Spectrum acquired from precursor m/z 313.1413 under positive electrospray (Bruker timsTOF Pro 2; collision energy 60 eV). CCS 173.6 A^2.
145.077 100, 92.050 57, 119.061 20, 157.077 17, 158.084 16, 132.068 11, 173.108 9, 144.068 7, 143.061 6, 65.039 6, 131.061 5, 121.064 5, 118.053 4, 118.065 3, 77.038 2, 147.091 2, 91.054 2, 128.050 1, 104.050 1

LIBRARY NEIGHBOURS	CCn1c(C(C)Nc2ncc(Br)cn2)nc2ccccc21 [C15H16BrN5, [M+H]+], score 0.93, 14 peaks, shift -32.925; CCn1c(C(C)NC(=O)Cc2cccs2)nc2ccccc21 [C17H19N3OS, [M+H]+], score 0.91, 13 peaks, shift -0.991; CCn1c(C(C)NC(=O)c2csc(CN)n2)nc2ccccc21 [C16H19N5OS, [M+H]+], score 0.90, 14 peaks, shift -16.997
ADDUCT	[M+H]+
CANDIDATE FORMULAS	C13H25ClO6 (+0.2 ppm), C10H19F3N6S (-1.2 ppm), C15H16N6O2 (+1.8 ppm), C7H17F5N6O2 (+2.3 ppm), C10H16F4N6O (+5.9 ppm); 43 CHNOPSFCl formulas within 10 ppm
FORMULA	C15H16N6O2
PRECURSOR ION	C15H17N6O2+
DIAGNOSTIC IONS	77.038 = phenyl
SMILES	CCn1c(C(C)Nc2ncc([N+](=O)[O-])cn2)nc2ccccc21
